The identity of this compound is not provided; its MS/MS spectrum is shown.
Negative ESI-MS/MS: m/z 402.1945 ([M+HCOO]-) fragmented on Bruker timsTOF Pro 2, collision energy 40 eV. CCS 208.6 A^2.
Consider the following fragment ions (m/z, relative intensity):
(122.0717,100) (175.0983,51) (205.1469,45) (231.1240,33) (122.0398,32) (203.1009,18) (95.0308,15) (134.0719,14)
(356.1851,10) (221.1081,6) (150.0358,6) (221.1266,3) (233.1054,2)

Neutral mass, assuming [M+HCOO]-: 402.1945 - 44.9982 = 357.1963 Da.
Formula: C19H24FN5O, -0.5 ppm, RDBE 10 (one of 37 candidates at 10 ppm).
Key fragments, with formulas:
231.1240 C12H15N4O-, loss of C8H10FNO2
203.1009 C12H12FN2-, loss of C8H13N3O3
175.0983 C9H11N4-, loss of C11H14FNO3
150.0358 C8H5FNO-, loss of C12H20N4O2
134.0719 C7H8N3-, loss of C13H17FN2O3
122.0717 C6H8N3-, loss of C14H17FN2O3
122.0398 C7H5FN-, loss of C13H20N4O3
95.0308 C6H4F-, loss of C14H21N5O3
Annotated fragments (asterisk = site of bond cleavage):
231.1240 *C(=O)NC1CCN(c2cc(C)nc(C)n2)CC1
150.0358 *C(=O)NCc1ccc(F)cc1
122.0717 *N(*)c1cc(C)nc(C)n1
122.0398 *NCc1ccc(F)cc1
It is 3-[1-(2,6-dimethylpyrimidin-4-yl)piperidin-4-yl]-1-[(4-fluorophenyl)methyl]urea, C19H24FN5O; SMILES string Cc1cc(N2CCC(NC(=O)NCc3ccc(F)cc3)CC2)nc(C)n1.
